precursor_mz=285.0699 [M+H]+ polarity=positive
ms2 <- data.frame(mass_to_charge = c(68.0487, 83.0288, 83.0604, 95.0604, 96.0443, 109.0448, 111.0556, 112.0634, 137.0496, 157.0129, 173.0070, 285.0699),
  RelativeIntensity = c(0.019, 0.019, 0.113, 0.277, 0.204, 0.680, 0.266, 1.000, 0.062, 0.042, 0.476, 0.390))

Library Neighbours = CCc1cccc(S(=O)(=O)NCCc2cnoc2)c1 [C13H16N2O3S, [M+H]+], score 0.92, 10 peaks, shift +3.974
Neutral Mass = 284.0631
Formula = C12H13FN2O3S
Precursor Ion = C12H14FN2O3S+
Smiles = Cc1cc(F)cc(S(=O)(=O)NCCc2cnoc2)c1
Name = 3-fluoro-5-methyl-N-[2-(1,2-oxazol-4-yl)ethyl]benzene-1-sulfonamide
Instrument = Bruker timsTOF Pro 2
Collision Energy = 20 eV
Ccs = 165.4
